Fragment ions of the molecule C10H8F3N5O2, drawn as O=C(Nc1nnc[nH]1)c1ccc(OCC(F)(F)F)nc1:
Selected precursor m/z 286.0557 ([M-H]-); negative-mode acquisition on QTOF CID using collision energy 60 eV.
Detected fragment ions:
strong (>30%): 109.016
medium (5-30%): 82.029 174.042
weak (<5%): 68.996 119.025
CCS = 158.4
